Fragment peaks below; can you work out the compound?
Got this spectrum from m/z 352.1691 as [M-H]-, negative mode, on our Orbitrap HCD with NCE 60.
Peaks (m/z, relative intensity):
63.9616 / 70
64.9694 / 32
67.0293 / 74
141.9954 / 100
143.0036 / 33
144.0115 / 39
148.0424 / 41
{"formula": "C17H27N3O3S", "smiles": "Cn1cc(S(=O)(=O)N2CCCCC2)cc1C(=O)NC1CCCCC1"}
